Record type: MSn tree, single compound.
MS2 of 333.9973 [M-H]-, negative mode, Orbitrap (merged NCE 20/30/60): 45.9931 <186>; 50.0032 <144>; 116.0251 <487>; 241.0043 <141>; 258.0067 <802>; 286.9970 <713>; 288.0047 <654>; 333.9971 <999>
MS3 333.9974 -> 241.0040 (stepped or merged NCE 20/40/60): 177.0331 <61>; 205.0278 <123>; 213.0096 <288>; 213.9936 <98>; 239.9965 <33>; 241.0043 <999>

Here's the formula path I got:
C12H5ClN5O5- -(HN2O4)-> C12H4ClN3O-
Question: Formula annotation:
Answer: C12H6ClN5O5
Question: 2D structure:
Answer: O=[N+]([O-])c1cc(Nc2ccc3nonc3c2[N+](=O)[O-])ccc1Cl
Question: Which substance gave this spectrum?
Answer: HIF-2alpha-IN-3
